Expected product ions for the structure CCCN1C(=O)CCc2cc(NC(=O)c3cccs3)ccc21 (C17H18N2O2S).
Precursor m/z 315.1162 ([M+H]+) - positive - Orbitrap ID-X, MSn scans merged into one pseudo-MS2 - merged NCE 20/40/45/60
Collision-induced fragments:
High [above 30% of base peak]: 110.990 273.069 315.116
Mid [5-30%]: 82.995 133.076 160.063 161.071
Low [below 5%]: 203.118
